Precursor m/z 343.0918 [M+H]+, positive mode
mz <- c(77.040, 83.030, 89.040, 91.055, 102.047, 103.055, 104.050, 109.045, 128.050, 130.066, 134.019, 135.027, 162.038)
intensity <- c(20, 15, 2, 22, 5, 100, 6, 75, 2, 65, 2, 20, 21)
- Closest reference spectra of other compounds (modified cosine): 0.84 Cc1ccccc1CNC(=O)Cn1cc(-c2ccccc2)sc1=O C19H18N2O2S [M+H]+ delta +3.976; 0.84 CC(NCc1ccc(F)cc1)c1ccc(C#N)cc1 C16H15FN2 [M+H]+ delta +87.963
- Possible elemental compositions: C18H15FN2O2S (+2.0 ppm), C13H11ClN10 (-3.3 ppm), C15H19ClF4S (+3.8 ppm), C10H19FN4O4S2 (+3.9 ppm); 104 CHNOPSFCl formulas within 10 ppm
- What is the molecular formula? C18H15FN2O2S
- Deduce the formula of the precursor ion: C18H16FN2O2S+
- Determine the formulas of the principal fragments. 109.045 C7H6F+
- Any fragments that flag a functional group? 109.045 = fluorobenzyl
- Any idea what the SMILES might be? O=C(Cn1cc(-c2ccccc2)sc1=O)NCc1ccccc1F
- Which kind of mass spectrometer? Bruker timsTOF Pro 2
- Collision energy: 60 eV
- CCS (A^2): 182.3
